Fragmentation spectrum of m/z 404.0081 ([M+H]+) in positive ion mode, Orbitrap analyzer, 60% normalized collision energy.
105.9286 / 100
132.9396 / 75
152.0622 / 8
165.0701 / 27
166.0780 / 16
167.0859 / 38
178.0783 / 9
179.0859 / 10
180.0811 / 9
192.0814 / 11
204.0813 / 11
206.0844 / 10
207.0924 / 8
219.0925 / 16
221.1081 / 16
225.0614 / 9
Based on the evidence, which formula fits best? C17H14BrN3O2S
Assigned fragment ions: 219.0925 C15H11N2+; 167.0859 C13H11+; 166.0780 C13H10+; 165.0701 C13H9+; 152.0622 C12H8+
Class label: Azoles / Triazoles
Compound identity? Lesinurad
Top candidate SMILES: O=C(O)CSc1nnc(Br)n1-c1ccc(C2CC2)c2ccccc12
